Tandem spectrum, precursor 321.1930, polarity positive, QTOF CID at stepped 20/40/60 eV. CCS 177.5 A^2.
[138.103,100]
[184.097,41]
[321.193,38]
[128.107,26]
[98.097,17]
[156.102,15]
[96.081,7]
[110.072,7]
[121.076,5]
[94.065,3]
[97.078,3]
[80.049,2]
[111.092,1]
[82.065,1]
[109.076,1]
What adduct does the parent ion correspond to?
[M+H]+
Neutral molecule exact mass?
320.1848
Formula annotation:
C16H24N4O3
Major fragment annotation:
184.097 C9H14NO3+; 156.102 C8H14NO2+; 138.103 C7H12N3+; 128.107 C7H14NO+; 121.076 C7H9N2+; 110.072 C5H8N3+; 98.097 C6H12N+; 96.081 C6H10N+
Key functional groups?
amide; lactam; methoxy; pyrazole
Top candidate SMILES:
COC1CCCCN(CC(=O)Nc2c3c(nn2C)CCC3)C1=O
